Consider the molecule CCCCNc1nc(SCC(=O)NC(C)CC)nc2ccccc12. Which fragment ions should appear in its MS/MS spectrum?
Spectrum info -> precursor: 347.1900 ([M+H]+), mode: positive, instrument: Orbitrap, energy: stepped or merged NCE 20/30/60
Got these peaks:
[274.1011, 100]; [131.0603, 94]; [218.0382, 67]; [347.1899, 53]; [190.0433, 49]; [144.0555, 6]; [57.0698, 2]; [246.1058, 2]; [177.0355, 2]
